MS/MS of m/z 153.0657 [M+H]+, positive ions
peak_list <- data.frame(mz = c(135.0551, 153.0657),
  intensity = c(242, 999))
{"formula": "C7H8N2O2", "rdbe": "5", "groups": "carboxylic acid, pyrazole", "smiles": "O=C(O)c1n[nH]c2c1CCC2", "instrument": "Orbitrap ID-X", "collision_energy": "20% (normalized)"}
